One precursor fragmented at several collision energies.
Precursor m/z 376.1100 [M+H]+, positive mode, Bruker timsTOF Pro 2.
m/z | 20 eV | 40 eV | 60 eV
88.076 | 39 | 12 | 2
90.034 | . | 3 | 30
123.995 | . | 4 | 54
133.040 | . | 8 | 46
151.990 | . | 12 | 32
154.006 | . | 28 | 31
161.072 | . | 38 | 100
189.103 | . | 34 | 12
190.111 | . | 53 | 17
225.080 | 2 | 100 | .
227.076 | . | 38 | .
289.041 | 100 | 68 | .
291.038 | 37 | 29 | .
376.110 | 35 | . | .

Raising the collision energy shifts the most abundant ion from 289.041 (C11H14ClN2O3S+) to 161.072 (C9H9N2O+).
- Major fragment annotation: 289.041 C11H14ClN2O3S+, 225.080 C11H14ClN2O+, 189.103 C11H13N2O+, 161.072 C9H9N2O+, 154.006 C7H5ClNO+, 151.990 C7H3ClNO+, 123.995 C6H3ClN+, 90.034 C6H4N+
- Based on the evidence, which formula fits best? C15H22ClN3O4S
- Tentative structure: CCN(CC)C(=O)c1ccc(NS(=O)(=O)N2CC(OC)C2)cc1Cl
